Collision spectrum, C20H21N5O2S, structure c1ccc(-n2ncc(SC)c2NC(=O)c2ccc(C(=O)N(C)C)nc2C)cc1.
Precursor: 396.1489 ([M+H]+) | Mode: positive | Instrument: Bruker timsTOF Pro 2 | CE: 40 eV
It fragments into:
abundant (over 30%):
191.082 [C10H11N2O2+]; 276.102; 232.055 [C11H10N3OS+]; 163.087 [C9H11N2O+]; 275.094 [C16H11N4O+]
less abundant (5 to 30%):
323.097 [C17H15N4OS+]; 205.044; 249.090; 185.059; 250.096; 120.045 [C7H6NO+]; 148.040 [C8H6NO2+]; 92.050 [C6H6N+]; 278.117; 248.084; 122.061 [C7H8NO+]
